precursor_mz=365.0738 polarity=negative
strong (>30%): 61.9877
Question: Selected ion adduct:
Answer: [M+HCOO]-
Question: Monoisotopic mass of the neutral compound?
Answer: 320.0750
Question: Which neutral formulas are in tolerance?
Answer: C9H16F4N4S2 (+1.1 ppm), C16H17ClN2OS (+1.8 ppm), C14H16N4OS2 (-3.0 ppm); 38 CHNOPSFCl formulas within 5 ppm
Question: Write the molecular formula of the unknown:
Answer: C16H17ClN2OS
Question: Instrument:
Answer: Orbitrap ID-X
Question: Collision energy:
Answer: 60% (normalized)
